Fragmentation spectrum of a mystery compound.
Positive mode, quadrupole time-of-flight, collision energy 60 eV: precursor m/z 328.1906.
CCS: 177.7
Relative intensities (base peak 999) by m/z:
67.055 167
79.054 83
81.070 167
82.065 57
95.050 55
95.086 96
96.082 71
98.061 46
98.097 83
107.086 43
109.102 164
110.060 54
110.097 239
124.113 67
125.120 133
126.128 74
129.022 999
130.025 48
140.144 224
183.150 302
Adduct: [M+H]+
Formula: C15H26ClN5O
Groups: tertiary amine, urea, piperidine, pyrazole, aryl chloride
Name: 3-[(4-chloro-1-methyl-1H-pyrazol-3-yl)methyl]-1-[(1,3,3-trimethylpiperidin-2-yl)methyl]urea
Smiles: CN1CCCC(C)(C)C1CNC(=O)NCc1nn(C)cc1Cl
